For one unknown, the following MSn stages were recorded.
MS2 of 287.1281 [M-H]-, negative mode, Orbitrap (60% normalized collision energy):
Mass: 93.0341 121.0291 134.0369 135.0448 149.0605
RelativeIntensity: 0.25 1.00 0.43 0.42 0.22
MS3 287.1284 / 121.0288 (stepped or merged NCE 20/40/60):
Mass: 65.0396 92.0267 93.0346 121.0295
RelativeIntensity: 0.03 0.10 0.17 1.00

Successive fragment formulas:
C17H19O4-, minus C10H14O2 gives C7H5O2-
{"formula": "C17H20O4", "name": "(R)-3-(3-(3,4-DIMETHOXYPHENYL)-1-HYDROXYPROPYL)PHENOL", "smiles": "COc1ccc(CCC(O)c2cccc(O)c2)cc1OC"}
